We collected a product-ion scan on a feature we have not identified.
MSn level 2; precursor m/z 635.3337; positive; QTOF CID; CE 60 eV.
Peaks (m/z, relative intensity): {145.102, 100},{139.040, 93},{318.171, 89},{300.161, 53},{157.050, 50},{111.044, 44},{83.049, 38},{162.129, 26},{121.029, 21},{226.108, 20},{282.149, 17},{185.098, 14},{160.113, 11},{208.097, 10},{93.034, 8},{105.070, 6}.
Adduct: [2M+H]+
Fragments: 318.171 C18H24NO4+, 300.161 C18H22NO3+, 162.129 C11H16N+, 157.050 C7H9O4+, 145.102 C11H13+, 139.040 C7H7O3+, 111.044 C6H7O2+, 83.049 C5H7O+
Formula: C18H23NO4
Groups: amide; alcohol; benzene ring; pyrrolidine
Smiles: C(=O)(C1=CC(O)C(O)C(O)C1)N1CCCC1c1ccccc1C
